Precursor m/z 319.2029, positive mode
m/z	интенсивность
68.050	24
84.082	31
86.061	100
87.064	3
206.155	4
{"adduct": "[M+H]+", "candidate_formulas": "C18H26N2O3 (+4.0 ppm), C13H27ClN6O (+6.7 ppm), C23H26O (-8.6 ppm); 19 CHNOPSFCl formulas within 10 ppm", "formula": "C18H26N2O3", "rdbe": "7", "smiles": "Cc1cccc(C)c1OC1CCN(C(=O)C2CC(O)CN2)CC1", "instrument": "Bruker timsTOF Pro 2", "collision_energy": "40 eV"}
